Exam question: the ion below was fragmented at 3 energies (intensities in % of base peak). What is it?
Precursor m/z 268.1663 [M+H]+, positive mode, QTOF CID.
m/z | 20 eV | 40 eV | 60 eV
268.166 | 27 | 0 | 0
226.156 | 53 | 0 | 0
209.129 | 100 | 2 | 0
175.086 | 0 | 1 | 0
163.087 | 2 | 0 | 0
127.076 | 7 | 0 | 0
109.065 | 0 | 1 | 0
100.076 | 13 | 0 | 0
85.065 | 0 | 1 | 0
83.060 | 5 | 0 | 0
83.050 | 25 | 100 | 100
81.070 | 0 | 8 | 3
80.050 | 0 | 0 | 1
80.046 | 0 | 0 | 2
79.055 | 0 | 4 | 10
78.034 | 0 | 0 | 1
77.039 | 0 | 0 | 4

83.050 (C5H7O+) becomes the base peak at high energy, while 209.129 (C11H17N2O2+) holds that role at low energy.
Give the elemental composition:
C13H21N3O3
Identify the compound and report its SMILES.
CC(=O)NC(C)(C)c1noc(CC2CCOCC2)n1
